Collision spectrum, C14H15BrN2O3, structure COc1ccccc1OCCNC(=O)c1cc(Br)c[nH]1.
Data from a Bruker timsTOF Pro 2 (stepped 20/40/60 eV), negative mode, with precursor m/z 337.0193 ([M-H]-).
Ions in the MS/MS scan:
strong (> 30 %): 108.022 [C6H4O2-]; 123.046 [C7H7O2-]; 212.967 [C7H6BrN2O-]
medium (5–30 %): 78.919 [Br-]; 168.941 [C5H2BrN2-]; 182.956 [C6H4BrN2-]
weak (≤ 5 %): 143.945 [C4H3BrN-]
